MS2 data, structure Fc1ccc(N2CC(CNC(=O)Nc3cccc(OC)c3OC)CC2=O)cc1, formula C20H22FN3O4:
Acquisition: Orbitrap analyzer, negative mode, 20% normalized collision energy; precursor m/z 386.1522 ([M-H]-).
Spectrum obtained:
41.998 29 CNO-
137.047 40
152.071 100
207.093 47
233.072 17
